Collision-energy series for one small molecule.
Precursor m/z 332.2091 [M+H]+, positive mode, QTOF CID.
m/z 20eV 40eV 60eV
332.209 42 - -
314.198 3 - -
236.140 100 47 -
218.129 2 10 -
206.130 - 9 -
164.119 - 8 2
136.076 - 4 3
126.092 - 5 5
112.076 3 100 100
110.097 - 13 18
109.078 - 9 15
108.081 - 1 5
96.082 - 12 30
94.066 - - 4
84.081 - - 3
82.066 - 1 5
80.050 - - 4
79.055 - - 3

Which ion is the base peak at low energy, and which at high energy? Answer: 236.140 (C12H18N3O2+) and 112.076 (C6H10NO+), respectively.
Question: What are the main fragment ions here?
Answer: 236.140 C12H18N3O2+, 112.076 C6H10NO+, 110.097 C7H12N+, 109.078 C6H9N2+, 96.082 C6H10N+
Question: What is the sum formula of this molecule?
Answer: C17H25N5O2
Question: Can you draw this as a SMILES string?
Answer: Cn1nccc1CCN1CCCC(O)(Cc2nc(C3CC3)no2)C1
